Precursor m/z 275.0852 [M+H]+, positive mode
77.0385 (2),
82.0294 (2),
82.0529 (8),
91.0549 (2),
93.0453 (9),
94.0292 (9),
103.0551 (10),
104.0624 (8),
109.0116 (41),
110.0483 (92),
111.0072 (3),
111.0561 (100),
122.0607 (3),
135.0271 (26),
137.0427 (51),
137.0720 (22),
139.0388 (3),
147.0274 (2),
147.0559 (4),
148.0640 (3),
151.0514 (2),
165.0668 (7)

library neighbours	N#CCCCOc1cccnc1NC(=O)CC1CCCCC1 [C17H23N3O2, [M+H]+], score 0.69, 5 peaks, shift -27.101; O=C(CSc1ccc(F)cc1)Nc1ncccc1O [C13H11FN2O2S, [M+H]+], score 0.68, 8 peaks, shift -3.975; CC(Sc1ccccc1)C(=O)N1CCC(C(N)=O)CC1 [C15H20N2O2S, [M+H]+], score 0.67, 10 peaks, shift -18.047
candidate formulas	C14H14N2O2S (+1.2 ppm), C11H15FN2O3S (-3.0 ppm), C12H19O3PS (-4.8 ppm), C8H17Cl2FN4O (+5.8 ppm), C11H16Cl2N4 (+9.9 ppm); 42 CHNOPSFCl formulas within 10 ppm
formula	C14H14N2O2S
groups	amide, thioether, benzene ring, pyridine
smiles	c1ccccc1SC(C)C(=O)Nc1ncccc1O
instrument	Bruker timsTOF Pro 2
collision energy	40 eV
ccs	160.1
